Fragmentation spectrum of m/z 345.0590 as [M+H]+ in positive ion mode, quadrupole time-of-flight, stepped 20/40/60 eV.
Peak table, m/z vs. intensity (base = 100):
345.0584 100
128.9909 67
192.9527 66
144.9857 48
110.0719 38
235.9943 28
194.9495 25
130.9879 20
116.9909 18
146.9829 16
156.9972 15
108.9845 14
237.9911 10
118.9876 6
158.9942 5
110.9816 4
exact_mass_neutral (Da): 344.0510. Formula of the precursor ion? C13H15ClFN4O2S+. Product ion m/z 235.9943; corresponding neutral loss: C5H7N3. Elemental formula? C13H14ClFN4O2S. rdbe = 8. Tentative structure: c1(S(=O)(=O)NCCn2cnnc2C2CC2)c(F)cccc1Cl.
